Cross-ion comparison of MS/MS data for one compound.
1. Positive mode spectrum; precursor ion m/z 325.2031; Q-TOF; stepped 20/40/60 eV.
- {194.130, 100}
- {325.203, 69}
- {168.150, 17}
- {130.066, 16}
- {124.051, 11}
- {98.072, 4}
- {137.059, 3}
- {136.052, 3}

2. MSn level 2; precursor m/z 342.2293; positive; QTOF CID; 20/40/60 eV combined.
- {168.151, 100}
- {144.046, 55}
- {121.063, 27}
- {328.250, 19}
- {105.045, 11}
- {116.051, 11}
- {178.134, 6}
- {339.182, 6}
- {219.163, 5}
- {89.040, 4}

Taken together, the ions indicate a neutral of 324.1958 from 325.2031 as [M+H]+; 324.1955 from 342.2293 as [M+NH4]+.
FORMULA: C19H24N4O
FRAGMENTS: from the [M+NH4]+ precursor, 178.134 C10H16N3+, 168.151 C9H18N3+, 116.051 C8H6N+, 105.045 C6H5N2+
SMILES: CC(C)CCc1cc(NC(=O)Cc2c[nH]c3ccccc23)n(C)n1
NAME: 2-(1H-indol-3-yl)-N-[1-methyl-3-(3-methylbutyl)-1H-pyrazol-5-yl]acetamide
